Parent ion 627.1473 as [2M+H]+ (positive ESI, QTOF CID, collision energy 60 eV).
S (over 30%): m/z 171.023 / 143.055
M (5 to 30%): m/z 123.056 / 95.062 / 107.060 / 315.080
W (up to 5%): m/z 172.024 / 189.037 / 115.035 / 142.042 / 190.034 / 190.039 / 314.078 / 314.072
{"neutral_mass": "313.0697", "formula": "C13H13F2N3O2S", "groups": "aniline nitrogen; sulfonamide; benzene ring; imidazole; aryl fluoride", "smiles": "CN(c1cc(F)ccc1F)S(=O)(=O)c1cnc2n1CCC2"}
